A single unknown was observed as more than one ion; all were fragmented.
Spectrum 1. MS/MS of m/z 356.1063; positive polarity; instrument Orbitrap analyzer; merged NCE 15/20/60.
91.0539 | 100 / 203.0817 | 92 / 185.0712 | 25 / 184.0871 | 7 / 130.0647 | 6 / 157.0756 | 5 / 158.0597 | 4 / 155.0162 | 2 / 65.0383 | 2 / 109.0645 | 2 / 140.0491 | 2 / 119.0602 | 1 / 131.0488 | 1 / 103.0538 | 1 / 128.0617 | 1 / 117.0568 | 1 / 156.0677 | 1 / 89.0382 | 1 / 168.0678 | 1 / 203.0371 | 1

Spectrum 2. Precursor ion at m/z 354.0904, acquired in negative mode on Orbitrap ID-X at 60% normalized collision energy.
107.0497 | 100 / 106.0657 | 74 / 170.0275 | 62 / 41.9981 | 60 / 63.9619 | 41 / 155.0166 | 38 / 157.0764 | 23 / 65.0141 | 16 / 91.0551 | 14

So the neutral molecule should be 355.0990 from 356.1063 as [M+H]+; 355.0977 from 354.0904 as [M-H]-.
Predicted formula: C18H17N3O3S. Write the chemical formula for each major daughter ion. from the [M-H]- precursor, 170.0275 C7H8NO2S-; 157.0764 C10H9N2-; 155.0166 C7H7O2S-; 63.9619 O2S-; 41.9981 CNO-. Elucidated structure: Cc1ccc(S(=O)(=O)NC(=O)c2ccn(Cc3ccccc3)n2)cc1.
